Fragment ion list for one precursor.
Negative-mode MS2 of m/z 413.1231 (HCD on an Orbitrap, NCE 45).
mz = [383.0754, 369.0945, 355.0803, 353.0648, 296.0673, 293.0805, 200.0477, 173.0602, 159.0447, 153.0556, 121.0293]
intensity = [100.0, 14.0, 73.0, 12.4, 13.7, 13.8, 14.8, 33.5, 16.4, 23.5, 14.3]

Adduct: [M-H]-
Neutral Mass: 414.1315
Precursor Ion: C22H21O8-
Fragments: 383.0754 C20H15O8-, 369.0945 C20H17O7-, 355.0803 C19H15O7-, 200.0477 C12H8O3-, 173.0602 C11H9O2-, 159.0447 C10H7O2-, 153.0556 C8H9O3-, 121.0293 C7H5O2-
Formula: C22H22O8
Rdbe: 12
Class: Lignans, neolignans and related compounds > Lignan lactones
Smiles: COc1cc(C2c3cc4c(c(O)c3CC3COC(=O)C32)OCO4)cc(OC)c1OC
Name: beta-Peltatin
Reported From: Podophyllum peltatum, Sinopodophyllum hexandrum, Linum flavum, Linum capitatum, among others
